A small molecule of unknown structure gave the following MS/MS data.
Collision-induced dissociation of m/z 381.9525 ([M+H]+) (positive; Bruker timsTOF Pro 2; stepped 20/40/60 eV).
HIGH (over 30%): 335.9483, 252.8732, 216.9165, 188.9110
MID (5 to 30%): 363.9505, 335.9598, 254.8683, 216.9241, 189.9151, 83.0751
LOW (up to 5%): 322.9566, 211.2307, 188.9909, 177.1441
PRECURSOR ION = C12H14BrClNO4S+
FORMULA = C12H13BrClNO4S
GROUPS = carboxylic acid; sulfonamide; benzene ring; piperidine; aryl chloride; aryl bromide
SMILES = O=C(O)C1CCCN(S(=O)(=O)c2cc(Cl)ccc2Br)C1
